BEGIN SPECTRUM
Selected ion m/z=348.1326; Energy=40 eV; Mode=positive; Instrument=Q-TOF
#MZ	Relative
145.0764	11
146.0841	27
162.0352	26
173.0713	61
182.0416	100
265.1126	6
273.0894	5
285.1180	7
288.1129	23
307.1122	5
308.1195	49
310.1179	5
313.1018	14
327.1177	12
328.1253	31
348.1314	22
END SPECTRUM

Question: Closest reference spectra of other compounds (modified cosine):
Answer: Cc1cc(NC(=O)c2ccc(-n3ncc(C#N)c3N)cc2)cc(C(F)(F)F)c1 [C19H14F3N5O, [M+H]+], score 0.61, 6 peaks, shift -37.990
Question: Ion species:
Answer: [M+H]+
Question: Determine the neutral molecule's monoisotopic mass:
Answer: 347.1245
Question: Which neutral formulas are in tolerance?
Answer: C12H24ClF2N3O2S (+2.1 ppm), C18H16F3N3O (+2.2 ppm), C13H27Cl2NO5 (-3.8 ppm); 71 CHNOPSFCl formulas within 10 ppm
Question: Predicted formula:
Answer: C18H16F3N3O
Question: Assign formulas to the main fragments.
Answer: 328.1253 C18H16F2N3O+, 308.1195 C18H15FN3O+, 182.0416 C9H6F2NO+, 173.0713 C10H9N2O+, 146.0841 C9H10N2+
Question: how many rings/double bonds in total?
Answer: 11
Question: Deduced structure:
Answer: Cc1ccc(NC(=O)c2ccc3c(c2)nc(C)n3C)cc1C(F)(F)F
